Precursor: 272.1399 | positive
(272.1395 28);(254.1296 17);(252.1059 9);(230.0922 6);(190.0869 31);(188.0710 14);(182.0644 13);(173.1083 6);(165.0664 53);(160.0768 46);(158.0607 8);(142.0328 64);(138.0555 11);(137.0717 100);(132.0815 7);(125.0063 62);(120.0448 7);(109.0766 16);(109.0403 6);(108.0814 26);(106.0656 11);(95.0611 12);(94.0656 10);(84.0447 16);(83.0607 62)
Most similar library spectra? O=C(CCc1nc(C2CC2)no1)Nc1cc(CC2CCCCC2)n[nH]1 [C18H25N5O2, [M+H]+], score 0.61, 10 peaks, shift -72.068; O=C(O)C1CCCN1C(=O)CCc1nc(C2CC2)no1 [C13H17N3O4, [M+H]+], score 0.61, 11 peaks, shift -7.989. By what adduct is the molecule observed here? [M+H-CH3OH]+. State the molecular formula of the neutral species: C16H21N3O3. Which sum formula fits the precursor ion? C15H18N3O2+. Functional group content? amide, methoxy, benzene ring. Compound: N-[3-(methoxymethyl)phenyl]-3-(3-propyl-1,2,4-oxadiazol-5-yl)propanamide. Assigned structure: CCCc1noc(CCC(=O)Nc2cccc(COC)c2)n1. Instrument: Bruker timsTOF Pro 2. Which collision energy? 20 eV. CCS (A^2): 157.9.
